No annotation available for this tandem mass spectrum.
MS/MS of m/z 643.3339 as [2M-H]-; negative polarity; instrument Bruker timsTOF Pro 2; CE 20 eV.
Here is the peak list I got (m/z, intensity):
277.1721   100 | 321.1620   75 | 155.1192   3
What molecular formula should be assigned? C17H23FN2O3
Give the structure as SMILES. CCC(CC)(C(=O)O)C(=O)N1CC(N)C(c2ccccc2F)C1
